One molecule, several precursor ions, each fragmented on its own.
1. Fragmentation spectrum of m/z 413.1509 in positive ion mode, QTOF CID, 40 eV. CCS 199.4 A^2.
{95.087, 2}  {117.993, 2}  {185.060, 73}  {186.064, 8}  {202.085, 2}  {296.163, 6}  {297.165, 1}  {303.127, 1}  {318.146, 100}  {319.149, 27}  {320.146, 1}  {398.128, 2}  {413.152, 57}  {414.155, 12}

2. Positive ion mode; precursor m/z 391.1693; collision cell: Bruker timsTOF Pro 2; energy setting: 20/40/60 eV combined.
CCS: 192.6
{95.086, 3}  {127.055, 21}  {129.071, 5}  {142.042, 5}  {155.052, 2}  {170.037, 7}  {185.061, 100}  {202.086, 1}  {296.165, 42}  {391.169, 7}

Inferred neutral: 390.1617 from 413.1509 as [M+Na]+; 390.1620 from 391.1693 as [M+H]+
Formula: C20H26N2O4S
Fragments: from the [M+H]+ precursor, 296.165 C19H22NO2+, 185.061 C12H9O2+, 170.037 C11H6O2+, 142.042 C10H6O+, 127.055 C10H7+
Smiles: COc1cc2ccccc2cc1C(=O)NCC1(NS(C)(=O)=O)CCCCC1
